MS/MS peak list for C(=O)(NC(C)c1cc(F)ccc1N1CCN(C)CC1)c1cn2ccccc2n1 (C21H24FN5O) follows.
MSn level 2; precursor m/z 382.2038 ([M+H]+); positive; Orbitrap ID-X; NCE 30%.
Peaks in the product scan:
BIG PEAKS (over 30%): [221.1452 [C13H18FN2+]]
MID-SIZE PEAKS (5 to 30%): [70.0650 [C4H8N+] 163.0503 178.1029 [C11H13FN+] 188.0821 [C10H10N3O+]]
SMALL PEAKS (up to 5%): [206.1216 [C12H15FN2+]]
